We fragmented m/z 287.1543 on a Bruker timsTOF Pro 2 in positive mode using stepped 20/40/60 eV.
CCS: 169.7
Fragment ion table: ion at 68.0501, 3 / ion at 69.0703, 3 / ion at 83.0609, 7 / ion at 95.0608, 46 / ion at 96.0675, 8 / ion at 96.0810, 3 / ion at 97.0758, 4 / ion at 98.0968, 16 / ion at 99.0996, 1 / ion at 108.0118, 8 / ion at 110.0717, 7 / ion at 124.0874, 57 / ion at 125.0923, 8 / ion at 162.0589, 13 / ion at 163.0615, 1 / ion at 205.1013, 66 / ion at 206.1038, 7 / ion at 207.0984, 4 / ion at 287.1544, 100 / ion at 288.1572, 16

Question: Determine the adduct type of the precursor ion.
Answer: [M+H]+
Question: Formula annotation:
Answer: C12H22N4O2S
Question: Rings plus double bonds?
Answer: 4
Question: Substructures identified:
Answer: sulfonamide, piperidine, pyrazole
Question: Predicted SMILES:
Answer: CC1CCCN(S(=O)(=O)N(C)Cc2cnn(C)c2)C1
